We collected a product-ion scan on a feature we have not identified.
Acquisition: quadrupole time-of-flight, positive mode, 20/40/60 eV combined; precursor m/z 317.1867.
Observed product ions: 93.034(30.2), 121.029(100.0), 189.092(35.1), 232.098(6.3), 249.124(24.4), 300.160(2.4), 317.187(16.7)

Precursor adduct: [M+H]+. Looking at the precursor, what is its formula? C18H25N2O3+. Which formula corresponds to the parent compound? C18H24N2O3. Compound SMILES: CC(C)=CCOc1cccc(C(=O)N2CC(C)C(C(N)=O)C2)c1.
